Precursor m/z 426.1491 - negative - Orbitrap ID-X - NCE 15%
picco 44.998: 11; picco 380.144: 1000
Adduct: [M+HCOO]-
Formula: C21H23N3O2S
Smiles: CCN1C(=O)c2cccnc2Sc2cc(NC(=O)C3CCCCC3)ccc21
Name: N-(6-ETHYL-5-OXO-5,6-DIHYDROPYRIDO[2,3-B][1,5]BENZOTHIAZEPIN-9-YL)CYCLOHEXANECARBOXAMIDE
